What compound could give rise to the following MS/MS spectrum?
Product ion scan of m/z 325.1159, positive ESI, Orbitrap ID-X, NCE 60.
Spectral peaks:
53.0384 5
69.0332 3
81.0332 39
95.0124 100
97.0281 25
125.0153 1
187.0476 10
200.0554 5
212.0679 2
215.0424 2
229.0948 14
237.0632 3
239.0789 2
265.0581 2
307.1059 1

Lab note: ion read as [M+H]+, so M = 325.1159 - 1.0073 = 324.1086 Da.
Accurate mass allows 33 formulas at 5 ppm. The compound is C16H15F3N2O2 (+0.2 ppm, 9 rings plus double bonds).
Fragment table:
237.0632 C12H8F3N2+, loss of C4H8O2
229.0948 C11H12F3N2+, loss of C5H4O2
200.0554 C9H7F3N2+, loss of C7H9O2
187.0476 C8H6F3N2+, loss of C8H10O2
97.0281 C5H5O2+, loss of C11H11F3N2
95.0124 C5H3O2+, loss of C11H13F3N2
69.0332 C4H5O+, loss of C12H11F3N2O
53.0384 C4H5+, loss of C12H11F3N2O2
Parts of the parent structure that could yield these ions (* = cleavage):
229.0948 *Nc1cc(C(F)(F)F)ccc1N1CCCC1
97.0281 *C(=O)c1ccco1
95.0124 *C(=O)c1ccco1
69.0332 *c1ccco1
We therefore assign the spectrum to O=C(Nc1cc(C(F)(F)F)ccc1N1CCCC1)c1ccco1, a compound of formula C16H15F3N2O2.
